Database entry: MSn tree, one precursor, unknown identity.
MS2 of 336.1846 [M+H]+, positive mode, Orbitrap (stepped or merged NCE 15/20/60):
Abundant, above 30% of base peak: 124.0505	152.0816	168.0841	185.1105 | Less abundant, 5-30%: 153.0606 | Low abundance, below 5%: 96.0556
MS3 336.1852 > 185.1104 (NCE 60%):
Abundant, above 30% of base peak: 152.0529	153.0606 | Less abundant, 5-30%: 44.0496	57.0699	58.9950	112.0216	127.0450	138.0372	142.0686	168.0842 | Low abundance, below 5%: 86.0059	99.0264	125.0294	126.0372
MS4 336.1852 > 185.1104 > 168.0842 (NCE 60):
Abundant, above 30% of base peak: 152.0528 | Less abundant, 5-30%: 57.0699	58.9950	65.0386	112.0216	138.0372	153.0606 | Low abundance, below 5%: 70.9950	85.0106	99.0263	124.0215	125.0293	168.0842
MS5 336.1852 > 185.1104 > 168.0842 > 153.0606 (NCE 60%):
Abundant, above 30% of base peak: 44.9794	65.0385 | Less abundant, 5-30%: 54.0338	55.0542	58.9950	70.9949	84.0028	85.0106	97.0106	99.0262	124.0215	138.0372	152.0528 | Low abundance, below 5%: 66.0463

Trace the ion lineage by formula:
C16H26N5OS+ -(C7H9N3O)-> C9H17N2S+ -(H3N)-> C9H14NS+ -(CH3)-> C8H11NS+
{"formula": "C16H25N5OS", "smiles": "CCc1cc(NC(=O)NC(C)c2nc(C(C)(C)C)cs2)n(C)n1", "name": "1-[1-(4-tert-butyl-1,3-thiazol-2-yl)ethyl]-3-(3-ethyl-1-methyl-1H-pyrazol-5-yl)urea"}
